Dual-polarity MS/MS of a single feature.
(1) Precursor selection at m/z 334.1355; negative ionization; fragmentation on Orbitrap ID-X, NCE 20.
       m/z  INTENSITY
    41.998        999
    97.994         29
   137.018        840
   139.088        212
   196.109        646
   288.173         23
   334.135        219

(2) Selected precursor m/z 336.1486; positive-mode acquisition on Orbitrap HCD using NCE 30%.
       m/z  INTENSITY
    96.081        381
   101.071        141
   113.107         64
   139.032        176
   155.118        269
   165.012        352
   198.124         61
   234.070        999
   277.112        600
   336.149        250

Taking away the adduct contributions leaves 335.1428 from 334.1355 as [M-H]-, 335.1413 from 336.1486 as [M+H]+.
What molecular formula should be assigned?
C15H21N5O2S
Write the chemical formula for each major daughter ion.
from the [M+H]+ precursor, 277.112 C13H17N4OS+; 234.070 C11H12N3OS+; 165.012 C7H5N2OS+; 155.118 C8H15N2O+; 96.081 C6H10N+
Enter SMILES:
CNC(=O)CN1CCC(NC(=O)c2sc3nccn3c2C)CC1
Identified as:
3-methyl-N-{1-[(methylcarbamoyl)methyl]piperidin-4-yl}imidazo[2,1-b][1,3]thiazole-2-carboxamide
